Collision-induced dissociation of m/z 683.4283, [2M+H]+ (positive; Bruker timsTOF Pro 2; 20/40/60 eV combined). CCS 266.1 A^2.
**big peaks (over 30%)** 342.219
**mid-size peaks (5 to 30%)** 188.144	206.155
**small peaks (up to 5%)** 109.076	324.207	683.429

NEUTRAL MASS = 341.2103
FORMULA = C20H27N3O2
SMILES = c1(C)n[nH]c(C)c1CC(=O)N1CCCC(CO)(Cc2ccccc2)C1
